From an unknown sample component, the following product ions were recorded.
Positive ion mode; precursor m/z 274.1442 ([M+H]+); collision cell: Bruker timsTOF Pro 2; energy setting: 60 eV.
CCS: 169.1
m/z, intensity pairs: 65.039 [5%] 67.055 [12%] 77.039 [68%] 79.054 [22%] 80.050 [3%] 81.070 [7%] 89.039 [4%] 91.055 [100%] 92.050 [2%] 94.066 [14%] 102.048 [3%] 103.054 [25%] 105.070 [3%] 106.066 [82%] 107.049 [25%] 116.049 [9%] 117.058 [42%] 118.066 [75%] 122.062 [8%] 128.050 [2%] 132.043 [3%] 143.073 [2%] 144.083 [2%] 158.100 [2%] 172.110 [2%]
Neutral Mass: 273.1365
Precursor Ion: C16H20NO3+
Fragments: 118.066 C8H8N+, 106.066 C7H8N+, 91.055 C7H7+
Diagnostic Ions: 91.055 = benzyl/tropylium; 77.039 = phenyl
Formula: C16H19NO3
Rdbe: 8
Groups: carboxylic acid; amide; benzene ring
Name: 3-{4-[2-(cyclopent-2-en-1-yl)acetamido]phenyl}propanoic acid
Smiles: O=C(O)CCc1ccc(NC(=O)CC2C=CCC2)cc1
